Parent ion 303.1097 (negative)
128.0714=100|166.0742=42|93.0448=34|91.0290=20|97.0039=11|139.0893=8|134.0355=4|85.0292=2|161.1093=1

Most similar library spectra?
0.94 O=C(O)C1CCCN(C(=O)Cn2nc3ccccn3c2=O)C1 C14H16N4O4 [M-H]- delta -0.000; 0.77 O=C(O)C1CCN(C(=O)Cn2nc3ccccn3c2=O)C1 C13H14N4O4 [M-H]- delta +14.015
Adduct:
[M-H]-
Monoisotopic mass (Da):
304.1172
Formula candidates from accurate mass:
C14H16N4O4 (-0.6 ppm), C12H21N2O5P (-6.0 ppm), C12H21FN4S2 (-7.2 ppm), C17H18ClFN2 (+9.0 ppm); 41 CHNOPSFCl formulas within 10 ppm
Anyone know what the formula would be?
C14H16N4O4
Determine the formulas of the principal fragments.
134.0355 C6H4N3O-; 128.0714 C6H10NO2-
What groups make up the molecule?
carboxylic acid, amide, pyridine, pyrrolidine
SMILES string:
C1CN(C(=O)Cn2nc3ccccn3c2=O)CC1(C)C(=O)O
What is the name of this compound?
3-methyl-1-(2-{3-oxo-2H,3H-[1,2,4]triazolo[4,3-a]pyridin-2-yl}acetyl)pyrrolidine-3-carboxylic acid
Which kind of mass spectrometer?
Bruker timsTOF Pro 2
Energy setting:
40 eV
Collision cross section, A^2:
179.1
